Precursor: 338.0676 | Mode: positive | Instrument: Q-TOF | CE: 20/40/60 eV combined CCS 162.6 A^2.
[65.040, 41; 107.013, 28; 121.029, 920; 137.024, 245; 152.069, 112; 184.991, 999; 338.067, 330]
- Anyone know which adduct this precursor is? [M+H]+
- Exact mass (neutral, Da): 337.0596
- Provide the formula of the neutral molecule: C13H14F3NO4S
- Which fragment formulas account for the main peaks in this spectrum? 184.991 C7H5O4S+, 152.069 C6H9F3N+
- The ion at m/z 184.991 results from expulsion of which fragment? C6H10F3N
- Enter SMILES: O=S(=O)(c1ccc2c(c1)OCO2)N1CCCC(C(F)(F)F)C1
